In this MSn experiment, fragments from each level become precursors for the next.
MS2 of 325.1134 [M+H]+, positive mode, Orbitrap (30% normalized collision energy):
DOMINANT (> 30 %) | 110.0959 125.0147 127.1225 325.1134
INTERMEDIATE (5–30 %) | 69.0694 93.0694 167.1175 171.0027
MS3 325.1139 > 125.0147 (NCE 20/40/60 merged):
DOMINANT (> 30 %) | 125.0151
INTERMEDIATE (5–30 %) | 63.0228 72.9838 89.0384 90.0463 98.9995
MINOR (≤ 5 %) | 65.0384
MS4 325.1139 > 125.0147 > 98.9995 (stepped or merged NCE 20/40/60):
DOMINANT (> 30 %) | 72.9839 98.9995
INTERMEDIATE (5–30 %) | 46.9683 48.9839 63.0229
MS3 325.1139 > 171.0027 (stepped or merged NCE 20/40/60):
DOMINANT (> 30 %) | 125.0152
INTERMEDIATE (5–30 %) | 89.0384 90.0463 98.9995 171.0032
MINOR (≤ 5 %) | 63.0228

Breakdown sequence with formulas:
C16H22ClN2OS+ -(C9H16N2OS)-> C7H6Cl+ -(C2H2)-> C5H4Cl+
C16H22ClN2OS+ -(C8H14N2O)-> C8H8ClS+
Which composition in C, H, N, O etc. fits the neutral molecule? C16H21ClN2OS. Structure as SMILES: O=C(CSCc1ccccc1Cl)NN=C1CCCCCC1. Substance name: (2-Chloro-benzylsulfanyl)-acetic acid cycloheptylidene-hydrazide.
